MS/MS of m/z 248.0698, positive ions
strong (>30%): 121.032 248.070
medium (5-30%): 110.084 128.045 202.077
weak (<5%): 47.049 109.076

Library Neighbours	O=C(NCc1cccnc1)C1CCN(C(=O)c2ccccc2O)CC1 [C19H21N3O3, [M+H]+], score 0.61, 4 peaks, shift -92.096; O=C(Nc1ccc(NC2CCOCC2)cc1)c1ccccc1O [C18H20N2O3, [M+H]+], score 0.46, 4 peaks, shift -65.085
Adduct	[M+H]+
Formula	C8H13N3O4S
Class	Azoles / Imidazoles
Groups	sulfone, nitro, imidazole
Smiles	c1(C)ncc([N+](=O)[O-])n1CCS(=O)(=O)CC
Name	tinidazole
Instrument	Orbitrap ID-X
Collision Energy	NCE 20%
